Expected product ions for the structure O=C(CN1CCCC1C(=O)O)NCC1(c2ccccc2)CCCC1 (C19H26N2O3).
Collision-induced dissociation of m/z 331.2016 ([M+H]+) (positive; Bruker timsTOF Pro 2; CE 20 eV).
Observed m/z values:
100.076[28][C5H10NO+] 128.071[377][C6H10NO2+] 176.144[49][C12H18N+] 285.197[1000][C18H25N2O+] 331.202[940][C19H27N2O3+]
CCS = 182.4
